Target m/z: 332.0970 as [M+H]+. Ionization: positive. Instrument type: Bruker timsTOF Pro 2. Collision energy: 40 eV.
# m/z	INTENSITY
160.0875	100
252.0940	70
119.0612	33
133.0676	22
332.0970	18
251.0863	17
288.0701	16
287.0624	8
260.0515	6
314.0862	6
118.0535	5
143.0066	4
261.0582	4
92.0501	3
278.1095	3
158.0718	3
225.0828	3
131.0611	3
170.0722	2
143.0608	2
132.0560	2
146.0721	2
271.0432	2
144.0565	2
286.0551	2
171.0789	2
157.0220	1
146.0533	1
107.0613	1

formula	C17H15ClFN3O
groups	aniline nitrogen, benzene ring, morpholine, imidazole, aryl fluoride, aryl chloride
smiles	c1cccc2nc(N3CCOC(c4ccc(F)cc4Cl)C3)[nH]c12
